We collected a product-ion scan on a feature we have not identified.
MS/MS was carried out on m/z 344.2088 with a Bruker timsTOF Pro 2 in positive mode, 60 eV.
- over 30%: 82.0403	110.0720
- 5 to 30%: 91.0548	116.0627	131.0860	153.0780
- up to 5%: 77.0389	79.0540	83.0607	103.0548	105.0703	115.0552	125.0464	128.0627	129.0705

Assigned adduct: [M+H]+. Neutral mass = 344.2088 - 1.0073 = 343.2015 Da.
10 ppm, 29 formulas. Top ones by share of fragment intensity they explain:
C15H26FN5O3 -1.3 ppm, 97%
C18H25N5O2 +2.0 ppm, 99%
C13H26ClN9 +4.5 ppm, 95%
C15H29N5O2S -7.8 ppm, 95%
C13H23F2N9 -8.5 ppm, 92%
Fragments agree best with C18H25N5O2, which has 9 rings plus double bonds and a +2.0 ppm error.
Sub-formulas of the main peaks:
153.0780 C6H9N4O+, loss of C12H17NO
131.0860 C10H11+, loss of C8H15N5O2
129.0705 C10H9+, loss of C8H17N5O2
116.0627 C9H8+, loss of C9H18N5O2
110.0720 C5H8N3+, loss of C13H18N2O2
105.0703 C8H9+, loss of C10H17N5O2
91.0548 C7H7+, loss of C11H19N5O2; benzyl/tropylium
83.0607 C4H7N2+, loss of C14H19N3O2
82.0403 C3H4N3+, loss of C15H22N2O2
Formula C18H25N5O2 - structure CCn1cnnc1CNC(=O)N1CCOC(CCc2ccccc2)C1.
